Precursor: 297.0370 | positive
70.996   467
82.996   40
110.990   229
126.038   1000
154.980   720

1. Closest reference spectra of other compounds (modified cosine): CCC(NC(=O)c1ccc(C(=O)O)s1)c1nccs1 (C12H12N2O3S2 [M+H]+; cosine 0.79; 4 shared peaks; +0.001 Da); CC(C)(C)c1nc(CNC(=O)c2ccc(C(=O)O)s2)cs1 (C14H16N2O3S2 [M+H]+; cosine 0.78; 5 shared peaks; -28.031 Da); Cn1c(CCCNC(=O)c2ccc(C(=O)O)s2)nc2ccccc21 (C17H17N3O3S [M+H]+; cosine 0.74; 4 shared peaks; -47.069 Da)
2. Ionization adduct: [M+H]+
3. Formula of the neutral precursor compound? C12H12N2O3S2
4. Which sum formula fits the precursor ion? C12H13N2O3S2+
5. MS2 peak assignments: 154.980 C6H3O3S+, 126.038 C6H8NS+, 110.990 C5H3OS+
6. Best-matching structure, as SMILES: CCc1nc(CNC(=O)c2ccc(C(=O)O)s2)cs1
7. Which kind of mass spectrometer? Bruker timsTOF Pro 2
8. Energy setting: 40 eV
9. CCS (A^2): 168.3
